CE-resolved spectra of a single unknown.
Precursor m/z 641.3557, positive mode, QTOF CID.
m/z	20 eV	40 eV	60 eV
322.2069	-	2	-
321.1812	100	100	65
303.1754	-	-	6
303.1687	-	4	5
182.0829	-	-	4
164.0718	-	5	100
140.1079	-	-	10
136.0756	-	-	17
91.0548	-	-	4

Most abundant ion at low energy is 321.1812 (C17H25N2O4+); at high energy it is 164.0718 (C9H10NO2+).
1. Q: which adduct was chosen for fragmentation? [2M+H]+
2. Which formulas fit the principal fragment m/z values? 321.1812 C17H25N2O4+, 164.0718 C9H10NO2+, 136.0756 C8H10NO+
3. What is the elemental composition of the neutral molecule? C17H24N2O4
4. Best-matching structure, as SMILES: CC(C)c1cc(C(=O)N2CCCCC2CCC(=O)O)cc(O)n1
